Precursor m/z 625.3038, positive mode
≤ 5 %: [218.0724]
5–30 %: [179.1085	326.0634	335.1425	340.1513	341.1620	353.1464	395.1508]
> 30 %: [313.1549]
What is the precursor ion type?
[2M+H]+
exact_mass_neutral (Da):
312.1474
Formula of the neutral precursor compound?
C18H20N2O3
Note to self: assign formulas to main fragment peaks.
313.1549 C18H21N2O3+
Canonical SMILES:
CC(C)=CC1C(C(=O)Nc2ccc3c(c2)C(=O)NC3=O)C1(C)C
Can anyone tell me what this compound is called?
N-(1,3-dioxo-2,3-dihydro-1H-isoindol-5-yl)-2,2-dimethyl-3-(2-methylprop-1-en-1-yl)cyclopropane-1-carboxamide
Instrument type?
Bruker timsTOF Pro 2
CE:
20 eV
CCS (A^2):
246.1
